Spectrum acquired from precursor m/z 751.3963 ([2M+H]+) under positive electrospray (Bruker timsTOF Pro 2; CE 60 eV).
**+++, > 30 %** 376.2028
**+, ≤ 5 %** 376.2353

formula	C23H25N3O2
fragments	376.2028 C23H26N3O2+
